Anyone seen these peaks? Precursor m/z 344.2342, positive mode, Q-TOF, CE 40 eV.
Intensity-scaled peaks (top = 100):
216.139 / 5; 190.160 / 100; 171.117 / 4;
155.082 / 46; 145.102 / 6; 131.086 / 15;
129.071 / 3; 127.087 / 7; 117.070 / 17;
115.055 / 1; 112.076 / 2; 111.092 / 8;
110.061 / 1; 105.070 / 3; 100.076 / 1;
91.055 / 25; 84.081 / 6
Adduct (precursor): [M+H]+. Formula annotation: C20H29N3O2. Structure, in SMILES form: O=C1NCCCCC1NC(=O)N1CCC(CCc2ccccc2)CC1.
